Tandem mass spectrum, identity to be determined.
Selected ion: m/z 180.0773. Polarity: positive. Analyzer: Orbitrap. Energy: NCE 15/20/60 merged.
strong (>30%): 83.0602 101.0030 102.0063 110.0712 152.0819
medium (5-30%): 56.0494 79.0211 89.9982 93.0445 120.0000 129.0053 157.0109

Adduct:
[M+H-H2O]+
Mass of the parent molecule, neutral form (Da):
197.0800
Precursor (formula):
C8H10N3O2+
Label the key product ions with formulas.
56.0494 C3H6N+
What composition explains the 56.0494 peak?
C3H6N+
m/z 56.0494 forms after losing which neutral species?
C5H4N2O2
Anyone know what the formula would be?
C8H11N3O3
Degrees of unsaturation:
5
What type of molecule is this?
Amino acids, peptides, and analogues
Biosynthetic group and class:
Amino acids and Peptides > Small peptides
Which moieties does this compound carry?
carboxylic acid; amide; imidazole
Structure, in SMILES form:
CC(=O)NC(Cc1cnc[nH]1)C(=O)O
Putative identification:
N-Acetyl-L-histidine
